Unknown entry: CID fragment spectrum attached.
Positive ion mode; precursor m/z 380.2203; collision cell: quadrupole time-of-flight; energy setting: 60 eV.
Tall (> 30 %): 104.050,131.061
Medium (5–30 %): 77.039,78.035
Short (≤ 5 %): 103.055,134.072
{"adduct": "[M+H]+", "formula": "C20H25N7O", "smiles": "CNC(=O)c1nc(C)c(C)c(N2CCC(NCc3cccn4nccc34)C2)n1"}
